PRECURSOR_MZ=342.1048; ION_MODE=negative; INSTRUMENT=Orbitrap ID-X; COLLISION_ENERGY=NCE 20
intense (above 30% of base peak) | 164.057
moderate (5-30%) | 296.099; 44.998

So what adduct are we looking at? [M+HCOO]-. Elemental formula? C11H15N5O5. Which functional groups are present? alcohol, methoxy, aniline nitrogen, imidazole, pyrimidine. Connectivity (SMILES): COc1nc(N)c2ncn(C3OC(CO)C(O)C3O)c2n1. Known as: Spongosine. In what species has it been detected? Vibrio harveyi.
